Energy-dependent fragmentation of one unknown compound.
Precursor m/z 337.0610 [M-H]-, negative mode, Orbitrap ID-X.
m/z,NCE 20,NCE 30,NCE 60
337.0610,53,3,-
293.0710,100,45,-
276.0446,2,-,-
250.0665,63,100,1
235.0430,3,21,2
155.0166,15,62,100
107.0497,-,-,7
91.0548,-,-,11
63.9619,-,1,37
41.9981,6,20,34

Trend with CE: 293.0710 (C12H13N4O3S-) dominant early, 155.0166 (C7H7O2S-) dominant late.
formula	C13H14N4O5S
smiles	Cc1cc(S(=O)(=O)Nc2cnn(CC(N)=O)c2)ccc1C(=O)O
